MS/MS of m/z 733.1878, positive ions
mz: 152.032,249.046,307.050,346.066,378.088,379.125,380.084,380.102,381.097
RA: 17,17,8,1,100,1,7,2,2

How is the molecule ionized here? [2M+Na]+
Q: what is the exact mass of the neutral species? 355.0991
Determine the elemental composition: C18H17N3O3S
Major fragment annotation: 152.032 C5H7NNaO3+
Structure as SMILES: COC(=O)N(C)CC(=O)Nc1nc(-c2ccc3ccccc3c2)cs1
Instrument: Bruker timsTOF Pro 2
Which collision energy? 60 eV
CCS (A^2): 253.8
